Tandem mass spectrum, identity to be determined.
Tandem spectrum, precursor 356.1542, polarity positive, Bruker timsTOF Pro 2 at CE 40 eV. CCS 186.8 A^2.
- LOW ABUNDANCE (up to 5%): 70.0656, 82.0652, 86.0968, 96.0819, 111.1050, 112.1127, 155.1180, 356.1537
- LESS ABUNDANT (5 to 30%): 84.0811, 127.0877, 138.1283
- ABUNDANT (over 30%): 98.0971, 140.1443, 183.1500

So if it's [M+H]+, the molecule itself is 356.1542 - 1.0073 = 355.1469 Da.
Mass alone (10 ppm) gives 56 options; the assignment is C17H23ClFN3O2, error +1.8 ppm, RDBE 7.
Sub-formulas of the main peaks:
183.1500 C10H19N2O+, loss of C7H5ClFNO
140.1443 C9H18N+, loss of C8H6ClFN2O2
138.1283 C9H16N+, loss of C8H8ClFN2O2
98.0971 C6H12N+, loss of C11H12ClFN2O2
84.0811 C5H10N+, loss of C12H14ClFN2O2; tetrahydropyridinium (piperidine type)
Annotated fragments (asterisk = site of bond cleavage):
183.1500 *C(=O)NC1CCN(CCCC)CC1
140.1443 *C1CCN(CCCC)CC1
138.1283 *C1CCN(CCCC)CC1
Assigned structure CCCCN1CCC(NC(=O)C(=O)Nc2ccc(F)cc2Cl)CC1; molecular formula C17H23ClFN3O2.
